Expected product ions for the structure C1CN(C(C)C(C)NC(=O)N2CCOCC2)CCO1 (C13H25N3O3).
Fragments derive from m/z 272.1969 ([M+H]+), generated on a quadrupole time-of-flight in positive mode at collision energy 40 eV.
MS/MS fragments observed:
114.055 | 1000 C5H8NO2+; 185.129 | 628 C9H17N2O2+; 70.029 | 356 C3H4NO+; 88.076 | 311 C4H10NO+; 142.123 | 137 C8H16NO+; 98.061 | 31 C5H8NO+; 70.066 | 27 C4H8N+
CCS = 163.7
